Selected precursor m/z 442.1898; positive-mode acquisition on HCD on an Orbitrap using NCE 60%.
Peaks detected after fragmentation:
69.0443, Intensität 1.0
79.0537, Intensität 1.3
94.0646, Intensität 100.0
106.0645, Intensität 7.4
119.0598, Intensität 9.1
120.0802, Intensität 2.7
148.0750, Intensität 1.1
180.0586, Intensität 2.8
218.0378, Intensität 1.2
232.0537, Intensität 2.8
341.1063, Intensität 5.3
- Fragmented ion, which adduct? [M+H]+
- Molecular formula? C22H27N5O3S
- Putative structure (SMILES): COc1ccc(-n2c(Cc3cccn3C)nnc2SCC(=O)NCC2CCCO2)cc1
